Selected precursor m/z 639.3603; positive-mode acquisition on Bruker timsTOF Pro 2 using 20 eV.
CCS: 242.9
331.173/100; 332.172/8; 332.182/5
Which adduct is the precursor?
[2M+Na]+
Molecular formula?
C15H24N4O3
How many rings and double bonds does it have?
6
